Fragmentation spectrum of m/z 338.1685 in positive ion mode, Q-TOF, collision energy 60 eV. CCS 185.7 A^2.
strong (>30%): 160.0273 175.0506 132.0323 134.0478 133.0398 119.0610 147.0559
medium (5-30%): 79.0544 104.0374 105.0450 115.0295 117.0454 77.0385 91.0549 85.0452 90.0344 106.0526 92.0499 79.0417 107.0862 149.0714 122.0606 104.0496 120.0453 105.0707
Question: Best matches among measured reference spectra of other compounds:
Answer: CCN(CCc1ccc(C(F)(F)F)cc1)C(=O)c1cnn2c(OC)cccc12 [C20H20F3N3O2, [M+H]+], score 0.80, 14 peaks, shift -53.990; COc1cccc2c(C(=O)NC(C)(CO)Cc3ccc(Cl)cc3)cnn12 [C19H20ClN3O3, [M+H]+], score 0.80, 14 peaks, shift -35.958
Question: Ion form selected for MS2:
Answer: [M+H]+
Question: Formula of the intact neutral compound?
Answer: C17H21F2N3O2
Question: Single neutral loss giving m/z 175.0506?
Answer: C8H15F2N
Question: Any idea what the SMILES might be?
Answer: COc1cccc2c(C(=O)NCCC3CCC(F)(F)CC3)cnn12
